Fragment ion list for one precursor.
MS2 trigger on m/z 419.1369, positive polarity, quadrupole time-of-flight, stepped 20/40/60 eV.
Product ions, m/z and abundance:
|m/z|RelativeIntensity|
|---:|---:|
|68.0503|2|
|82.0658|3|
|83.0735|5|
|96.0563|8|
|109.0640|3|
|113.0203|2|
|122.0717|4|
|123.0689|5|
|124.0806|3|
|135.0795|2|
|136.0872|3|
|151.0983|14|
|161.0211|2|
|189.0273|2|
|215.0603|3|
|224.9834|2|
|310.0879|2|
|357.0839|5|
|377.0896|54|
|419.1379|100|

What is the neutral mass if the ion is [M+H]+? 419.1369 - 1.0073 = 418.1296 Da.
Taking C17H21F3N4O3S from the 205 candidates at 10 ppm (+2.3 ppm error, RDBE 8).
Proposed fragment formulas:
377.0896 C14H16F3N4O3S+, loss of propene (C3H6)
357.0839 C14H15F2N4O3S+, loss of C3H7F
151.0983 C7H11N4+, loss of C10H11F3O3S
136.0872 C7H10N3+, loss of C10H12F3NO3S
122.0717 C6H8N3+, loss of C11H14F3NO3S
83.0735 C5H9N+, loss of C12H13F3N3O3S
82.0658 C5H8N+, loss of C12H14F3N3O3S
Fragments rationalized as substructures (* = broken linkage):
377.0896 *n1cnnc1C1CCCN(S(=O)(=O)c2ccc(OC(F)F)c(F)c2)C1
151.0983 *N1CCCC(c2nncn2*)C1
122.0717 *C(*)c1nncn1C(C)C
83.0735 *C1CCCN(*)C1
The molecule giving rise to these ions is CC(C)n1cnnc1C1CCCN(S(=O)(=O)c2ccc(OC(F)F)c(F)c2)C1 (C17H21F3N4O3S).
